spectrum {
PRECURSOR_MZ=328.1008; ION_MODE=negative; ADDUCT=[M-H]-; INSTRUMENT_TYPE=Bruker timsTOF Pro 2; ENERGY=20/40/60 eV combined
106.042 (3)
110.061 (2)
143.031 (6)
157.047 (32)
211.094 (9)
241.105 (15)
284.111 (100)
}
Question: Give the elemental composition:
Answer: C15H17F2NO5
Question: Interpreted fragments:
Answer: 284.111 C14H16F2NO3-; 211.094 C12H13F2O-; 157.047 C8H7F2O-
Question: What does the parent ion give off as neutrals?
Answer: CO2 (carbon dioxide) to 284.111
Question: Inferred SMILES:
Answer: O=C(O)CC(=O)NC1(c2ccc(OC(F)F)cc2)CCOCC1
